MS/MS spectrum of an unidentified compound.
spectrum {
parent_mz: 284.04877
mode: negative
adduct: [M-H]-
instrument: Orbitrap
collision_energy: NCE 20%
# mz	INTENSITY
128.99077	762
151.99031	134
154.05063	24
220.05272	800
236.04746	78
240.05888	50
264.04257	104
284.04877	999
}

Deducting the [M-H]- adduct from the precursor gives 284.04877 + 1.0073 = 285.0560 Da.
Elemental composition C13H13ClFNO3 (-2.6 ppm, RDBE 7), picked from 20 formulas within 5 ppm.
Here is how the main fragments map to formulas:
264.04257 C13H11ClNO3-, loss of hydrogen fluoride (FH)
240.05888 C12H12ClFNO-, loss of carbon dioxide (CO2)
236.04746 C12H11ClNO2-, loss of CHFO
220.05272 C12H11ClNO-, loss of CHFO2
151.99031 C7H3ClNO-, loss of C6H9FO2
128.99077 C6H3ClF-, loss of C7H9NO3
Hence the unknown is O=C(NC1(C(=O)O)CCCC1)c1cc(Cl)ccc1F, corresponding to C13H13ClFNO3.
Caveat: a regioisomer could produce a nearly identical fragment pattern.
